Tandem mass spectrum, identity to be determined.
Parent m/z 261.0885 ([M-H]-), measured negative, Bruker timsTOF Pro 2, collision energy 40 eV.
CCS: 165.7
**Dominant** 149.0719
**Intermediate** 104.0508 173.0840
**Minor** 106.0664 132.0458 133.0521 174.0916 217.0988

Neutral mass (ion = [M-H]-): 261.0885 + 1.0073 = 262.0958 Da.
Mass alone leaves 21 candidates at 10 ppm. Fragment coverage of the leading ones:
C13H14N2O4 +1.6 ppm, 100%
C10H15FN2O5 -2.8 ppm, 99%
C7H15N6O3P +5.5 ppm, 100%
Tied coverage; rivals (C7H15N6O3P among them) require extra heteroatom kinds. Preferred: C13H14N2O4, +1.6 ppm, RDBE 8.
Top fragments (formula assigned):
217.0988 C12H13N2O2-, loss of carbon dioxide (CO2)
174.0916 C11H12NO-, loss of C2HNO3
149.0719 C8H9N2O-, loss of C5H4O3
106.0664 C7H8N-, loss of C6H5NO4
104.0508 C7H6N-, loss of C6H7NO4
Putative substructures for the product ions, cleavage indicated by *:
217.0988 *C1(C(=O)Nc2ccc(CC(N)=O)cc2)CC1
174.0916 *Cc1ccc(NC(=O)C2(*)CC2)cc1
149.0719 *Nc1ccc(CC(N)=O)cc1
106.0664 *Cc1ccc(N*)cc1
Confirmed: NC(=O)Cc1ccc(NC(=O)C2(C(=O)O)CC2)cc1 (C13H14N2O4).
